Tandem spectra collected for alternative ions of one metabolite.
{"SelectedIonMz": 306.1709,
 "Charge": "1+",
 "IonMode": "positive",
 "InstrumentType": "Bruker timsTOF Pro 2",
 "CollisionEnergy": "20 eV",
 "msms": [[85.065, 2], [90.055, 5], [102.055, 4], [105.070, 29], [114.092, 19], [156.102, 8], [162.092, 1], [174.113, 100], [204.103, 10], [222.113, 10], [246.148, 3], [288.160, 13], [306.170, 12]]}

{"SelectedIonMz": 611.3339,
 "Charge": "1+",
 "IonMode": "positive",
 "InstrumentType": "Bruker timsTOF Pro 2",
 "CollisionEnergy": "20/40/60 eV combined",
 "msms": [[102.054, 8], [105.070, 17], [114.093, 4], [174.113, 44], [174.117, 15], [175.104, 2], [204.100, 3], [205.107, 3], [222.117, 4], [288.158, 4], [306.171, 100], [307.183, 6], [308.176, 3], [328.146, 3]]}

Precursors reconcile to 305.1636 from 306.1709 as [M+H]+, 305.1633 from 611.3339 as [2M+H]+.
Which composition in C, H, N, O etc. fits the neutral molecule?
C17H23NO4
Assign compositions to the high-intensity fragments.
from the [2M+H]+ precursor, 306.171 C17H24NO4+; 174.113 C8H16NO3+; 114.093 C6H12NO+; 105.070 C8H9+; 102.054 C4H8NO2+
Structure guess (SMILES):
Cc1ccccc1CC(=O)N(CCC(=O)O)C1CCOCC1
